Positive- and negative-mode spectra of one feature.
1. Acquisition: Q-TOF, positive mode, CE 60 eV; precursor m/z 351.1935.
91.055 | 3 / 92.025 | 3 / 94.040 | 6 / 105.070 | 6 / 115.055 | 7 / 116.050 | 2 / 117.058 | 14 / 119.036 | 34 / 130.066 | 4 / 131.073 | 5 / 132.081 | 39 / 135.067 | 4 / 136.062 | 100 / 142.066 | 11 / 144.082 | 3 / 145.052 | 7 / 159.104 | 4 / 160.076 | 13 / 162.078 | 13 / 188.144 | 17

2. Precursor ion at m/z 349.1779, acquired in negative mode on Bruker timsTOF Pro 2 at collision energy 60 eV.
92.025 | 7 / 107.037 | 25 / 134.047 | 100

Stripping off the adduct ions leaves 350.1862 from 351.1935 as [M+H]+; 350.1852 from 349.1779 as [M-H]-.
{"formula": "C19H22N6O", "fragments": "from the [M+H]+ precursor, 188.144 C13H18N+; 136.062 C5H6N5+; 132.081 C9H10N+; 119.036 C5H3N4+; 117.058 C8H7N+", "smiles": "c1nc(N)c2ncn(C(C)C(=O)Nc3ccc4c(c3)CCCCC4)c2n1", "name": "2-(6-amino-9H-purin-9-yl)-N-{6,7,8,9-tetrahydro-5H-benzo[7]annulen-2-yl}propanamide"}
